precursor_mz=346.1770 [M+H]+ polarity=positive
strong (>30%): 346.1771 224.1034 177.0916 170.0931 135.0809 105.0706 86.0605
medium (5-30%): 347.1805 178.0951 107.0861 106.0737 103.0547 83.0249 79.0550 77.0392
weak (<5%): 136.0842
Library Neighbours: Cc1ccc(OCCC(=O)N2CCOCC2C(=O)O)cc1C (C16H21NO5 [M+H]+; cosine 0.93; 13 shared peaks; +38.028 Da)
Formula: C18H23N3O4
Precursor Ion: C18H24N3O4+
Fragments: 224.1034 C10H14N3O3+; 177.0916 C11H13O2+; 170.0931 C7H12N3O2+; 135.0809 C9H11O+; 105.0706 C8H9+; 103.0547 C8H7+; 86.0605 C4H8NO+; 79.0550 C6H7+
Diagnostic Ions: 77.0392 = phenyl
Smiles: Cc1ccc(OCCC(=O)N2CC(O)CC2c2nc(C)no2)c(C)c1
Instrument: Bruker timsTOF Pro 2
Collision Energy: stepped 20/40/60 eV
Ccs: 182.3
